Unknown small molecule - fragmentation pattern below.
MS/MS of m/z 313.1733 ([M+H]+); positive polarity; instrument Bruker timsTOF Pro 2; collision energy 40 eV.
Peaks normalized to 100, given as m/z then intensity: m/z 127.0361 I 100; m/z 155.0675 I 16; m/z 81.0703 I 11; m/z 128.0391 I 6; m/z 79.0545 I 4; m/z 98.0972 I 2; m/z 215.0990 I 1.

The [M+H]+ assignment implies a neutral mass of 313.1733 - 1.0073 = 312.1660 Da.
Mass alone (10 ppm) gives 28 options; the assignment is C16H22F2N2O2, error +3.5 ppm, RDBE 6.
Product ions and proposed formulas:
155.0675 C9H9F2+, loss of C7H14N2O2
127.0361 C7H5F2+, loss of C9H18N2O2
81.0703 C6H9+, loss of C10H14F2N2O2
79.0545 C6H7+, loss of C10H16F2N2O2
Cleavage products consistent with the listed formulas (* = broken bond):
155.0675 *CC(C)c1ccc(F)c(F)c1
127.0361 *C(*)c1ccc(F)c(F)c1
81.0703 *C1CCC(*)CC1
79.0545 *C1CCC(*)CC1
Solution: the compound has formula C16H22F2N2O2 and SMILES c1cc(C(C)CNC(=O)NC2CCC(O)CC2)cc(F)c1F.
